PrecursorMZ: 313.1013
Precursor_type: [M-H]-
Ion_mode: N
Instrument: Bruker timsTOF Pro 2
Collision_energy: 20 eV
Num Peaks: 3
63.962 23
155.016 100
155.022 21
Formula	C17H18N2O2S
Rdbe	10
Name	N-ethyl-N-(1H-indol-5-yl)-1-phenylmethanesulfonamide
Smiles	CCN(c1ccc2[nH]ccc2c1)S(=O)(=O)Cc1ccccc1
